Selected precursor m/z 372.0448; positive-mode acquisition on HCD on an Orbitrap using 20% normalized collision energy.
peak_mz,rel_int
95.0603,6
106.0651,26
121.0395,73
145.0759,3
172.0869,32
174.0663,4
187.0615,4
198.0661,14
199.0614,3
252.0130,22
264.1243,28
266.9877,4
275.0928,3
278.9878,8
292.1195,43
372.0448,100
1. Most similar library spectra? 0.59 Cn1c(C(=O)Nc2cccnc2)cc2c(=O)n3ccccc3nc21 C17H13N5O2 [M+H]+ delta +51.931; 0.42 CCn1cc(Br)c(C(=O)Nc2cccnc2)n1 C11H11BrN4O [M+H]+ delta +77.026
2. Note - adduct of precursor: [M+H]+
3. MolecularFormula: C16H14BrN5O
4. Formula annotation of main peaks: 292.1195 C16H14N5O+, 264.1243 C15H14N5+, 106.0651 C7H8N+
5. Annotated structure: O=c1c(Br)c(NCCc2ccccn2)cnn1-c1ccccn1
